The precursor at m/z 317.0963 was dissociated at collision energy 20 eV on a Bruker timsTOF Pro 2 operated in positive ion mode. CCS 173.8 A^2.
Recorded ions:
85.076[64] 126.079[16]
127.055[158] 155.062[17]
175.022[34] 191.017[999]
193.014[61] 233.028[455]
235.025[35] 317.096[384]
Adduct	[M+H]+
Formula	C16H16N2O3S
Smiles	CC(C)c1noc(CS(=O)(=O)c2ccc3ccccc3c2)n1
Name	5-[(naphthalene-2-sulfonyl)methyl]-3-(propan-2-yl)-1,2,4-oxadiazole
